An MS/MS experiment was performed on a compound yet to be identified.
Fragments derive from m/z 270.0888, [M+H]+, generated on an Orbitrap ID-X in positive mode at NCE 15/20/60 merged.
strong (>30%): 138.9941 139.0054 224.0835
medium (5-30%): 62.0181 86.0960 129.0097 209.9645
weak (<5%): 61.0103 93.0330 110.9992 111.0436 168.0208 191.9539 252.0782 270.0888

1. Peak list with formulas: 252.0782 C13H15ClNO2+; 224.0835 C12H15ClNO+; 139.0054 C9HNO+; 138.9941 C7H4ClO+; 86.0960 C5H12N+
2. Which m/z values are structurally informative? 86.0960 = leucine/isoleucine immonium
3. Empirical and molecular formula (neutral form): C13H16ClNO3
4. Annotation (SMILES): CC(C)CC(NC(=O)c1ccccc1Cl)C(=O)O
